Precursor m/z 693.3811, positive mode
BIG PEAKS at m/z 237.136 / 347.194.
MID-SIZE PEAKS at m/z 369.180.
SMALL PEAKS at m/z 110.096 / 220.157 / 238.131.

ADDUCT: [2M+H]+
NEUTRAL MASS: 346.1866
FORMULA: C15H22N8O2
GROUPS: ester; methoxy; tertiary amine; piperidine
SMILES: n1nc(C(C)N2CCCC(n3cc(C(=O)OC)nn3)C2)n(C2CC2)n1
INSTRUMENT: Bruker timsTOF Pro 2
COLLISION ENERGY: 20 eV
CCS: 240.4
